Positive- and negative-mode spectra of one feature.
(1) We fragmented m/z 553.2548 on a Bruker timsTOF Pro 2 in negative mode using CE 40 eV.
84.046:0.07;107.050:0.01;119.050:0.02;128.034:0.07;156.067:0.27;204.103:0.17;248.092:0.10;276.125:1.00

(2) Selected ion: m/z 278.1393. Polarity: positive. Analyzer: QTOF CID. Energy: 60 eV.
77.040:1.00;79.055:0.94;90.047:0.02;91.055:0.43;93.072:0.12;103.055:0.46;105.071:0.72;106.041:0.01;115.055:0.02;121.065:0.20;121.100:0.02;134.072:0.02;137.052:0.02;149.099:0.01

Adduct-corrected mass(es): 277.1310 from 553.2548 as [2M-H]-; 277.1320 from 278.1393 as [M+H]+.
formula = C15H19NO4
fragments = from the [2M-H]- precursor, 276.125 C15H18NO4-; 248.092 C13H14NO4-; 204.103 C12H14NO2-; 128.034 C5H6NO3-; 84.046 C4H6NO-
smiles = CCOc1cc(C)ccc1CNC(=O)C1CC1C(=O)O
